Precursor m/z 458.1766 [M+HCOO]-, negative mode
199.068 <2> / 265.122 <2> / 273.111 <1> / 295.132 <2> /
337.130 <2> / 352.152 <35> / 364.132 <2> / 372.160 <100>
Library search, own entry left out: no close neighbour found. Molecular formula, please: C17H22F3N7O2. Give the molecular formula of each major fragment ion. 372.160 C17H19FN7O2-; 352.152 C17H18N7O2-. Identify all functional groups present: amide, morpholine, pyrazole, trifluoromethyl. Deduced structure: C1CCn2nc(C(=O)N3CCOCC3c3c(C)nn(CC(F)(F)F)c3C)nc2N1. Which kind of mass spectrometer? Bruker timsTOF Pro 2. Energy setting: 40 eV. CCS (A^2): 193.0.
